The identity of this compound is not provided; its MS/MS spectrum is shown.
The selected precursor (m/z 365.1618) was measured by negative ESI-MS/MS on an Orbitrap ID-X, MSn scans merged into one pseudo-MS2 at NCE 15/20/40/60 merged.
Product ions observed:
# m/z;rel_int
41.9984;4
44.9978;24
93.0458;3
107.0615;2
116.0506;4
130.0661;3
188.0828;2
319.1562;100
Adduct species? [M+HCOO]-. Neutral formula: C19H20N4O. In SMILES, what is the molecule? O=C(Cn1ccc2ccccc21)NC1CCN(c2ccccn2)C1.
